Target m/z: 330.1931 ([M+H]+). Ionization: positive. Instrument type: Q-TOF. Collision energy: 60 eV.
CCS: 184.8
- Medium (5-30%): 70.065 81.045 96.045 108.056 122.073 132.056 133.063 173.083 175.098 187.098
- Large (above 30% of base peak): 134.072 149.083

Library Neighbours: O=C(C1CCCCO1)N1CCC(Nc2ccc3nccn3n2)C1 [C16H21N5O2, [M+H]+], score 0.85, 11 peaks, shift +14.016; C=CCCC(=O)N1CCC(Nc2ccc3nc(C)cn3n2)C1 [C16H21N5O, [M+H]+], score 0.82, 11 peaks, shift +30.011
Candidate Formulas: C17H23N5O2 (+2.0 ppm), C9H28ClN9S (-5.7 ppm), C10H28N5O5P (+9.2 ppm); 26 CHNOPSFCl formulas within 10 ppm
Formula: C17H23N5O2
Smiles: Cc1cn2nc(NC3CCN(C(=O)C4CCCOC4)C3)ccc2n1
Name: N-{2-methylimidazo[1,2-b]pyridazin-6-yl}-1-(oxane-3-carbonyl)pyrrolidin-3-amine
